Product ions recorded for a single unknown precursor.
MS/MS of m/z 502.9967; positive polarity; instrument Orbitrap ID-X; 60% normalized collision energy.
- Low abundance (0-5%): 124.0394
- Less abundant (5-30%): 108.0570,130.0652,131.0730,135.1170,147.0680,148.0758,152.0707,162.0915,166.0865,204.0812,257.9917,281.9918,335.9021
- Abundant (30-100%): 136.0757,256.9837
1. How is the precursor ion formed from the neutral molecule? [M+H]+
2. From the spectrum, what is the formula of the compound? C22H20Br2N2O2
3. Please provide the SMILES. COc1cccc(NCC(O)Cn2c3ccc(Br)cc3c3cc(Br)ccc32)c1
4. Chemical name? P7C3-OMe
